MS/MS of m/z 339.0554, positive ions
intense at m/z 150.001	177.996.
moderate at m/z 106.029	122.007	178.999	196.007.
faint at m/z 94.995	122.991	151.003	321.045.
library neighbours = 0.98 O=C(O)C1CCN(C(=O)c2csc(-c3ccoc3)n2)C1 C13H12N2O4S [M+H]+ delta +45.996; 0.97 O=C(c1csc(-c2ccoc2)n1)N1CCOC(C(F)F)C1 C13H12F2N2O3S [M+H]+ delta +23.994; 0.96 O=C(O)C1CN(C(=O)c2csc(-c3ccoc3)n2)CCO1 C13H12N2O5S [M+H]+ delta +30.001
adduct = [M+H]+
candidate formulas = C16H10N4O3S (+2.3 ppm), C13H9ClF2N6O (-3.9 ppm), C12H10N4O8 (-5.1 ppm), C9H4F6N8 (+5.4 ppm), C16H7FN4O4 (+8.8 ppm); 123 CHNOPSFCl formulas within 10 ppm
formula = C16H10N4O3S
groups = amide, benzene ring, furan, thiazole
smiles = O=C(Nc1cccc(-c2nnco2)c1)c1csc(-c2ccoc2)n1
name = 2-(furan-3-yl)-N-[3-(1,3,4-oxadiazol-2-yl)phenyl]-1,3-thiazole-4-carboxamide
instrument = Bruker timsTOF Pro 2
collision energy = 40 eV
ccs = 183.3
